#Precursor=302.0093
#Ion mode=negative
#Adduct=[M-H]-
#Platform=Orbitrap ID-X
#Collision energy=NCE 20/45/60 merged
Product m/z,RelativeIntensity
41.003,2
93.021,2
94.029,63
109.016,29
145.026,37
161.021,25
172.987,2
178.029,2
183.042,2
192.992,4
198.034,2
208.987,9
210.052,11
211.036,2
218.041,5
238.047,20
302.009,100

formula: C12H8F3NO3S
smiles: O=S(=O)(c1cccc(C(F)(F)F)c1)c1ccc(O)cn1
